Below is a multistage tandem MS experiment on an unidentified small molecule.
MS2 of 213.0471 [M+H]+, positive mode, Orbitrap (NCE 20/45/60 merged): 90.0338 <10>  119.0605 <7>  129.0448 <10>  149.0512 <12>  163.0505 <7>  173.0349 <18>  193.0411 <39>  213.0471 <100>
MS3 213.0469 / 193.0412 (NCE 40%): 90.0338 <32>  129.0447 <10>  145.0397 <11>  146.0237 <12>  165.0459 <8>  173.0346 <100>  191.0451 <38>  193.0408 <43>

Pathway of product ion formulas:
C9H7F2N2O2+, minus FH gives C9H6FN2O2+
FORMULA	C9H6F2N2O2
SMILES	O=C(O)c1ccc2nc(C(F)F)[nH]c2c1
NAME	2-(difluoromethyl)-1H-1,3-benzodiazole-5-carboxylic acid
